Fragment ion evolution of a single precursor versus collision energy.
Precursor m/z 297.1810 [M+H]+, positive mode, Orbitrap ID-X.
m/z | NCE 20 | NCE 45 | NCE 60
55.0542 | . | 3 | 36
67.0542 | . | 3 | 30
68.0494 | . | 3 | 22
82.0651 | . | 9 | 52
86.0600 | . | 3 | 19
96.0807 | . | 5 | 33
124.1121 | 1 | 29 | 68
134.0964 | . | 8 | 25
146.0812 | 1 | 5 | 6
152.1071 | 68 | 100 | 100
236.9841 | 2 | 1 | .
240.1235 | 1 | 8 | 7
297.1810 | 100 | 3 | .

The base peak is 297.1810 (C15H25N2O4+) when the collision energy is low and 152.1071 (C9H14NO+) when it is high.
1. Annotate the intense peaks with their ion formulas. 152.1071 C9H14NO+, 134.0964 C9H12N+, 124.1121 C8H14N+, 96.0807 C6H10N+, 86.0600 C4H8NO+, 82.0651 C5H8N+, 68.0494 C4H6N+, 67.0542 C5H7+
2. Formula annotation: C15H24N2O4
3. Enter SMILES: COC(=O)C1CC(O)CN1C(=O)C1CCN(C2CC2)CC1
